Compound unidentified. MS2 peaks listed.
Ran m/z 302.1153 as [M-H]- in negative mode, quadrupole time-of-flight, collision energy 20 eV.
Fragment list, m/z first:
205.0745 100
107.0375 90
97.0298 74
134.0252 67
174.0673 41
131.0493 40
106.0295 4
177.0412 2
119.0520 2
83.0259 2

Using [M-H]-, the arithmetic 302.1153 + 1.0073 gives 303.1226 Da for M.
Accurate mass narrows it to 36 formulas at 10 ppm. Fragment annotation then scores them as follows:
C15H17N3O4 +2.2 ppm, 100%
C13H22NO5P -3.2 ppm, 100%
C9H18N7O3P +5.6 ppm, 100%
Equal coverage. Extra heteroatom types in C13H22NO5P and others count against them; C15H17N3O4 stands (+2.2 ppm, RDBE 9).
Fragment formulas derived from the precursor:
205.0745 C11H11NO3-, loss of C4H5N2O
174.0673 C9H8N3O-, loss of C6H8O3
134.0252 C7H4NO2-, loss of C8H12N2O2
107.0375 C6H5NO-, loss of C9H11N2O3
106.0295 C6H4NO-, loss of C9H12N2O3
97.0298 C5H5O2-, loss of C10H11N3O2
Each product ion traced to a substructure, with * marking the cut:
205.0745 *Oc1ccc(NC(=O)C2(O)CCC2)cc1
134.0252 *Oc1ccc(NC(*)=O)cc1
107.0375 *Nc1ccc(O*)cc1
106.0295 *Nc1ccc(O*)cc1
The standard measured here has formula C15H17N3O4 and structure Cc1nc(COc2ccc(NC(=O)C3(O)CCC3)cc2)no1.
